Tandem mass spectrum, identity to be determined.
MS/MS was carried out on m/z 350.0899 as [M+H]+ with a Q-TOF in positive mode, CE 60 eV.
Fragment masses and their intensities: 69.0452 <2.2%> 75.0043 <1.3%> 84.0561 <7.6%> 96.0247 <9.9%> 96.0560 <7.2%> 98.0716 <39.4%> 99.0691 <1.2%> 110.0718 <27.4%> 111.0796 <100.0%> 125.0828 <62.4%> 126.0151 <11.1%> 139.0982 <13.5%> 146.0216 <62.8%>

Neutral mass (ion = [M+H]+): 350.0899 - 1.0073 = 349.0826 Da.
Elemental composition C12H14F3N5O2S (+1.7 ppm, RDBE 7), picked from 101 formulas within 10 ppm.
My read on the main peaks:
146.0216 C6H3F3N+, loss of C6H12N4O2S
139.0982 C6H11N4+, loss of C6H4F3NO2S
126.0151 C6H2F2N+, loss of C6H13FN4O2S
98.0716 C4H8N3+, loss of C8H7F3N2O2S
84.0561 C3H6N3+, loss of C9H9F3N2O2S
Which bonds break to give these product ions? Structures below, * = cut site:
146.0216 *c1ccc(C(F)(F)F)nc1
139.0982 *N(C)Cc1nnc(C)n1C
98.0716 *c1nnc(C)n1C
We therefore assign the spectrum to Cc1nnc(CN(C)S(=O)(=O)c2ccc(C(F)(F)F)nc2)n1C, a compound of formula C12H14F3N5O2S.
